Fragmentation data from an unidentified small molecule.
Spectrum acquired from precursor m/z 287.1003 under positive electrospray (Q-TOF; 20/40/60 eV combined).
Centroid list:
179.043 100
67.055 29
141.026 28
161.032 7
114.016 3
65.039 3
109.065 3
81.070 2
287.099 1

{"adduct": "[M+H]+", "fragments": "179.043 C6H6F3N2O+; 161.032 C6H4F3N2+; 141.026 C6H3F2N2+; 67.055 C5H7+; 65.039 C5H5+", "formula": "C13H13F3N2O2", "smiles": "O=C(CC1C=CCC1)Nc1cc(C(F)(F)F)c[nH]c1=O"}
